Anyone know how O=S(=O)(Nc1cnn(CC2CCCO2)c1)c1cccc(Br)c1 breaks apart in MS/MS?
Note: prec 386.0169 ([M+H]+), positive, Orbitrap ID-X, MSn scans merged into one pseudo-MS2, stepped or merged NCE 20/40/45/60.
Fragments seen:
386.017: 999 "C14H17BrN3O3S+", 166.098: 356 "C8H12N3O+", 112.076: 345, 96.055: 360 "C4H6N3+", 85.065: 402 "C5H9O+", 71.049: 366 "C4H7O+", 67.054: 486 "C5H7+", 43.018: 479 "C2H3O+"
